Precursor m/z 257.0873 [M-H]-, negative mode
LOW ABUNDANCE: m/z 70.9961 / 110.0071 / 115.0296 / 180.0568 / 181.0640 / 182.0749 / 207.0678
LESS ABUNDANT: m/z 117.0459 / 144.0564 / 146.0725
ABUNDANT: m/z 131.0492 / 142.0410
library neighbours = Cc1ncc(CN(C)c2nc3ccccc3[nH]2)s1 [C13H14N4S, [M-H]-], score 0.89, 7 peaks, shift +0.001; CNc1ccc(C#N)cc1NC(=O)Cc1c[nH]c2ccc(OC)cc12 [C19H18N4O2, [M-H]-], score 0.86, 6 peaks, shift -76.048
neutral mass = 258.0939
formula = C13H14N4S
fragments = 146.0725 C8H8N3-, 144.0564 C8H6N3-, 142.0410 C8H4N3-, 131.0492 C7H5N3-, 117.0459 C7H5N2-
smiles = Cc1ncsc1CN(C)c1nc2ccccc2[nH]1
instrument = Bruker timsTOF Pro 2
collision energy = 60 eV
ccs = 160.2
